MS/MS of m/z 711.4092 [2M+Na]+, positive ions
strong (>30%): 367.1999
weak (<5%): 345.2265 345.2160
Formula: C20H28N2O3. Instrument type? Bruker timsTOF Pro 2. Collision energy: 40 eV. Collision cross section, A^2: 275.9.
